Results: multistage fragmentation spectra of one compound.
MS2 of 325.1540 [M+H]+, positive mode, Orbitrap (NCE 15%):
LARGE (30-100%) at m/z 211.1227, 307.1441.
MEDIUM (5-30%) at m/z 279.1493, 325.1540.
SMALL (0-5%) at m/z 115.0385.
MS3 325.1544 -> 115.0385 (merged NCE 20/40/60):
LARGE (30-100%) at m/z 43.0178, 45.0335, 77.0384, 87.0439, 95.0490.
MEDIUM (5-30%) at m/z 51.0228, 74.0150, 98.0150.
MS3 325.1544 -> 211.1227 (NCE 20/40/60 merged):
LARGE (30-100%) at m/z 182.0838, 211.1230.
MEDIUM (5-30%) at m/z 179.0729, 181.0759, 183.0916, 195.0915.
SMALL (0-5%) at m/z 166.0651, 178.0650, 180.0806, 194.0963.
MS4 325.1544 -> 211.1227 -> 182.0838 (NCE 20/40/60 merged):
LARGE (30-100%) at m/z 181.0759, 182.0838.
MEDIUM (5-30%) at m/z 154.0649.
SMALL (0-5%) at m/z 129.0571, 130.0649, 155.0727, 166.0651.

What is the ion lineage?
C19H21N2O3+ -(C14H14N2)-> C5H7O3+
C19H21N2O3+ -(C5H6O3)-> C14H15N2+ -(C2H5)-> C12H10N2+
Question: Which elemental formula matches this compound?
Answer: C19H20N2O3
Question: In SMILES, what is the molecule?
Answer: CCn1c2ccccc2c2cc(NC(=O)CCCC(=O)O)ccc21
Question: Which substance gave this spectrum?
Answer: 5-[(9-ethyl-9H-carbazol-3-yl)amino]-5-oxopentanoic acid
